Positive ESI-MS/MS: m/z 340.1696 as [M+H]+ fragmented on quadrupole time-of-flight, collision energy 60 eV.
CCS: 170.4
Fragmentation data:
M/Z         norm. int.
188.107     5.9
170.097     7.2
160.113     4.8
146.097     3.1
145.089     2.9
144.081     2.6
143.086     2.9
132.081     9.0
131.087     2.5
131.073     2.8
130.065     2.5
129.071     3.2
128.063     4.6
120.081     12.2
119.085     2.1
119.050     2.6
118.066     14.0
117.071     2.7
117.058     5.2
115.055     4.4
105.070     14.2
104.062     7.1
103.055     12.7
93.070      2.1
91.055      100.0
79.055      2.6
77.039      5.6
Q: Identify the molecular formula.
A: C16H25N3O3S
Q: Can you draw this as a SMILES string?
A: CC(C)N(C)S(=O)(=O)NCc1ccc(CN2CCCC2=O)cc1
